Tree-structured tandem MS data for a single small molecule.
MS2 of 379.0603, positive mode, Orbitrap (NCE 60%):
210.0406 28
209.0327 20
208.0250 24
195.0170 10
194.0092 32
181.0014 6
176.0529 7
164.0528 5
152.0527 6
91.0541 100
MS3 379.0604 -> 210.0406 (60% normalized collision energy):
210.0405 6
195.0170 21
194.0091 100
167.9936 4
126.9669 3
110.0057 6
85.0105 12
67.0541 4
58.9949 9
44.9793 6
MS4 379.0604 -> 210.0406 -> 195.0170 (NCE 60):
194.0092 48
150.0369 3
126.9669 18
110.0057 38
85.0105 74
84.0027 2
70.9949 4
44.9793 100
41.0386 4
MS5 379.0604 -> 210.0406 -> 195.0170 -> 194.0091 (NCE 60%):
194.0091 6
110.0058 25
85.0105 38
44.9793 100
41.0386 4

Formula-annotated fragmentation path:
C17H19N2O2S3+ -(C7H7NO2S)-> C10H12NS2+ -(CH3)-> C9H9NS2+ -(H)-> C9H8NS2+
adduct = [M+H]+
formula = C17H18N2O2S3
smiles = CC(C)c1csc(-c2csc(S(=O)(=O)NCc3ccccc3)c2)n1
name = N-BENZYL-4-[4-(PROPAN-2-YL)-1,3-THIAZOL-2-YL]THIOPHENE-2-SULFONAMIDE
